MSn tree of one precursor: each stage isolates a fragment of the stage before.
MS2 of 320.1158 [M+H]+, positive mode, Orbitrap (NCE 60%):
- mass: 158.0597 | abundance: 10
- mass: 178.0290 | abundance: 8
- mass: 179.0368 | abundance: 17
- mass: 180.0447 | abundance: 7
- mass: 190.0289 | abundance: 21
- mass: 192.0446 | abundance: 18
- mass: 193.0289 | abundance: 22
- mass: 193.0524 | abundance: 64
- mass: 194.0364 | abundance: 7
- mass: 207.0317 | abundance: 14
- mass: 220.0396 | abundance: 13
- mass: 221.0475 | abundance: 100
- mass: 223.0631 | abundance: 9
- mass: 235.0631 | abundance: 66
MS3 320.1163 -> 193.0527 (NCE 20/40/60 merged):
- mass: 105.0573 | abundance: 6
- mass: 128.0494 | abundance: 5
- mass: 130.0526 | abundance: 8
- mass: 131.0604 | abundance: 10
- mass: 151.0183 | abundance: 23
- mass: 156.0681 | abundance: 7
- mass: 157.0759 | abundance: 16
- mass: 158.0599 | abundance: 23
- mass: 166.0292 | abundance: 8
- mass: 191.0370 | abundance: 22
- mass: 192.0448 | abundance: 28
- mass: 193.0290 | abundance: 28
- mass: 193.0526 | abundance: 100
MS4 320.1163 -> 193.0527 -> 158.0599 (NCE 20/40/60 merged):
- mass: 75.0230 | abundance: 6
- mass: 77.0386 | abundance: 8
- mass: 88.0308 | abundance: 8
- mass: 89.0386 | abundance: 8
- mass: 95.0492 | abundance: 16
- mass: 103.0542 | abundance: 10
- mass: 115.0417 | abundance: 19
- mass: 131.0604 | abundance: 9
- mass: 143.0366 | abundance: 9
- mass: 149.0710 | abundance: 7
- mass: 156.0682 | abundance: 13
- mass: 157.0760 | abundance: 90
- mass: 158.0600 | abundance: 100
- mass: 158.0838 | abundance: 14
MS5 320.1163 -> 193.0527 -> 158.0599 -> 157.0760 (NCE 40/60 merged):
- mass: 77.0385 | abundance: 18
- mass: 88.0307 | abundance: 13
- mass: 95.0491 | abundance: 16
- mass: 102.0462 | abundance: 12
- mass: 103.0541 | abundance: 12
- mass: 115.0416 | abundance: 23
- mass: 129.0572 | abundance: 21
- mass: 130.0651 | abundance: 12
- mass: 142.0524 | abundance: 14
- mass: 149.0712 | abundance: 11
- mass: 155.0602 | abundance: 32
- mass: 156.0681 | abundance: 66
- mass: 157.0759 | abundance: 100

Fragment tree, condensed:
C16H19ClN3O2+ -(C6H9NO2)-> C10H10ClN2+
1. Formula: C16H18ClN3O2
2. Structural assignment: COc1ccc2ncc(Cl)c(N(C)CC(=O)NC3CC3)c2c1
